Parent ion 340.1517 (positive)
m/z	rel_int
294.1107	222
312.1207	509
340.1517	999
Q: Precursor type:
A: [M+Na]+
Q: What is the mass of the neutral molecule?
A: 317.1627
Q: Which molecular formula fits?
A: C18H23NO4
Q: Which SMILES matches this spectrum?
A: CCCCCCn1c(=O)c(C(=O)OCC)c(O)c2ccccc21
Q: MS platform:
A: Orbitrap ID-X
Q: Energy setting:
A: NCE 20/30/60 merged
